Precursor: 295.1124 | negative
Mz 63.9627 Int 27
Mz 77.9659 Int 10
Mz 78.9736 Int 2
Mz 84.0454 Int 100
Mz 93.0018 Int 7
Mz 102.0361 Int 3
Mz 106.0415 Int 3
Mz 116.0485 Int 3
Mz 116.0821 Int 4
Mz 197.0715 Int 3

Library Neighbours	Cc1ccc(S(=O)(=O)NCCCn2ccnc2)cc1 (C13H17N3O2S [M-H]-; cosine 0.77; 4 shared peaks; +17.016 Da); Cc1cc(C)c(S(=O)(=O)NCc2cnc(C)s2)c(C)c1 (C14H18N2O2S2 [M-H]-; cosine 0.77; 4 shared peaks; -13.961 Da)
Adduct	[M-H]-
Candidate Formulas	C14H20N2O3S (+0.7 ppm), C14H17F5O (-0.9 ppm), C11H21FN2O4S (-3.1 ppm); 35 CHNOPSFCl formulas within 10 ppm
Formula	C14H20N2O3S
Fragments	84.0454 C4H6NO-, 77.9659 NO2S-, 63.9627 O2S-
Smiles	CCS(=O)(=O)NCc1ccc(CN2CCCC2=O)cc1
Name	N-({4-[(2-oxopyrrolidin-1-yl)methyl]phenyl}methyl)ethane-1-sulfonamide
Instrument	Bruker timsTOF Pro 2
Collision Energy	60 eV
Ccs	178.9
